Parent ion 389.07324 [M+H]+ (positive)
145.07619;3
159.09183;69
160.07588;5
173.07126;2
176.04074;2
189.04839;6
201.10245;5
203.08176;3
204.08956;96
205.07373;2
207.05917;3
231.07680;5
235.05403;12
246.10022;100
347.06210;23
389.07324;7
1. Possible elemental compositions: C17H11ClF2N6O (+2.2 ppm), C19H17ClN2O3S (+2.9 ppm), C12H16F3N2O7P (+3.2 ppm), C17H19ClF2N2S2 (+3.4 ppm), C15H7F3N8O2 (+4.0 ppm); 109 CHNOPSFCl formulas within 5 ppm
2. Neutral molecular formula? C19H17ClN2O3S
3. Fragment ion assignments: 347.06210 C17H16ClN2O2S+, 246.10022 C13H14N2O3+, 231.07680 C12H11N2O3+, 204.08956 C11H12N2O2+, 201.10245 C12H13N2O+, 189.04839 C10H9N2S+, 160.07588 C10H10NO+, 159.09183 C10H11N2+
4. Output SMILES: CC(=O)Nc1cccc2c1c(Sc1ccc(Cl)cc1)c(C)n2CC(=O)O
5. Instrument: Orbitrap ID-X
6. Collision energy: merged NCE 15/20/60
